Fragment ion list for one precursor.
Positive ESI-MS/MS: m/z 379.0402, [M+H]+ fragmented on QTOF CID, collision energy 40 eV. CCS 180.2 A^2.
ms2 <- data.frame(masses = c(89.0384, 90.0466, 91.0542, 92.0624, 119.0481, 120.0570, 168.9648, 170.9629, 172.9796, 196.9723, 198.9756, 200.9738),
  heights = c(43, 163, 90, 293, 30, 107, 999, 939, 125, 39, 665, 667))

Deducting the [M+H]+ adduct from the precursor gives 379.0402 - 1.0073 = 378.0329 Da.
Allowing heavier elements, C15H15BrN4O3 fits at +0.5 ppm (RDBE 10).
Interpretation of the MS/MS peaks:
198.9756 C8H8BrO+, loss of C7H8N4O2
168.9648 C7H6Br+, loss of C8H10N4O3
92.0624 C7H8+, loss of C8H8BrN4O3
91.0542 C7H7+, loss of C8H9BrN4O3; benzyl/tropylium
90.0466 C7H6+, loss of C8H10BrN4O3
Cleavage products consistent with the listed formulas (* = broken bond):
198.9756 *Cc1cc(Br)ccc1OC
168.9648 *Cc1cc(Br)ccc1*
Spectrum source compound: COc1ccc(Br)cc1Cn1cnc2c1c(=O)n(C)c(=O)n2C, C15H15BrN4O3.
